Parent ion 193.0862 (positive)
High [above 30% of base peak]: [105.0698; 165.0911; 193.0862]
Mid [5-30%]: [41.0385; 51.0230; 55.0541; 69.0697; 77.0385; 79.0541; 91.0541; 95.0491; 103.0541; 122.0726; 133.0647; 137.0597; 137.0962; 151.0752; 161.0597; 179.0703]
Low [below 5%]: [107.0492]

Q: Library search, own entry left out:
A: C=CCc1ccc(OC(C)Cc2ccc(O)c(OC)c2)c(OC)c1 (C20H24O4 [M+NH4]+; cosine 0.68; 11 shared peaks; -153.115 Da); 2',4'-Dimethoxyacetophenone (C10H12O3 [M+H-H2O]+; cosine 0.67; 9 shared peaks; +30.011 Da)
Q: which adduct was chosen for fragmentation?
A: [M+H-2H2O]+
Q: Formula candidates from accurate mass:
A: C7H12F4N4 (+1.1 ppm), C11H16O5 (+1.2 ppm), C12H20S2 (-2.6 ppm), C8H17FO6 (-3.8 ppm), C12H12N4O (-4.6 ppm); 7 CHNOPSFCl formulas within 5 ppm
Q: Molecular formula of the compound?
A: C11H16O5
Q: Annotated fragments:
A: 179.0703 C10H11O3+; 165.0911 C10H13O2+; 161.0597 C10H9O2+; 137.0962 C9H13O+; 133.0647 C9H9O+
Q: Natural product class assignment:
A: Polyketides; Cyclic polyketides
Q: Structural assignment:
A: COc1cc(=O)oc(C(C)C(C)O)c1CO
Q: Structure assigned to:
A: (7S,8R)-(-)-Chlamydospordiol
Q: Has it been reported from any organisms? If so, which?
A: Gibberella tricincta
Q: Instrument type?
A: Orbitrap ID-X, MSn scans merged into one pseudo-MS2
Q: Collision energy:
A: merged NCE 20/30/40/60
